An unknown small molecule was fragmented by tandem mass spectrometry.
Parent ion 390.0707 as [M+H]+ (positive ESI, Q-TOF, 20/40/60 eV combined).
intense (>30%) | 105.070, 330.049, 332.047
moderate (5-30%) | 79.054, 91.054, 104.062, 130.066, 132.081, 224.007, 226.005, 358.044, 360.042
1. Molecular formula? C19H20BrNO3
2. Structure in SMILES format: COC(C(=O)N1CCOC(c2ccc(Br)cc2)C1)c1ccccc1
